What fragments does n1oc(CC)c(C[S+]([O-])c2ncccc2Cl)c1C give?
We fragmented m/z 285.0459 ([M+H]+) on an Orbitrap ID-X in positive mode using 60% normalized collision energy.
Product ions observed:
68.0491,100 (C4H6N+) | 57.0332,38 | 143.9669,9 (C5H3ClNS+) | 161.9775,7 (C5H5ClNOS+) | 42.0337,4 | 116.9558,3 | 124.0755,3 (C7H10NO+) | 110.0598,2 (C6H8NO+) | 53.0258,2 (C3H3N+)
